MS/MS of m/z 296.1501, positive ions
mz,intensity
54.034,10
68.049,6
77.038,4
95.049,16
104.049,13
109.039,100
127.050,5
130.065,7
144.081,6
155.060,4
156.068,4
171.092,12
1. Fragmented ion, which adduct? [M+H]+
2. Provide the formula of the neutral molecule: C16H17N5O
3. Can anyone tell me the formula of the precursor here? C16H18N5O+
4. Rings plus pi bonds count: 11
5. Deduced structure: c1(-n2cc(CCNC(=O)c3ccnn3C)cn2)ccccc1
6. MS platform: Orbitrap ID-X
7. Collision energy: NCE 60
